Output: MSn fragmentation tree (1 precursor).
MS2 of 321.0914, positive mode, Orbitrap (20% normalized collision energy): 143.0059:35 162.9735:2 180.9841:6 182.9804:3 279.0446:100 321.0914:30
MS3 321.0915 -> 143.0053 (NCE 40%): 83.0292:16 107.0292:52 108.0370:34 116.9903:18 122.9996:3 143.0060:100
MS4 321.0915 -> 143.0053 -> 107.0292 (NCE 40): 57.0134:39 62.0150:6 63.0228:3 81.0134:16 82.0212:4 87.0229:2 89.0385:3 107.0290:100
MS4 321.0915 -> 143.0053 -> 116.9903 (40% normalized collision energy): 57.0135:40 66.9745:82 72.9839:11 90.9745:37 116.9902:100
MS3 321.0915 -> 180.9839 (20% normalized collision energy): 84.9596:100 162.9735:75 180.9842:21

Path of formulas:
C15H15ClFN4O+ -(C8H10N4O)-> C7H5ClF+ -(ClH)-> C7H4F+
C15H15ClFN4O+ -(C8H10N4O)-> C7H5ClF+ -(C2H2)-> C5H3ClF+
{"adduct": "[M+H]+", "formula": "C15H14ClFN4O", "smiles": "CC(C)n1ncc2c(=O)n(Cc3cccc(Cl)c3F)cnc21"}
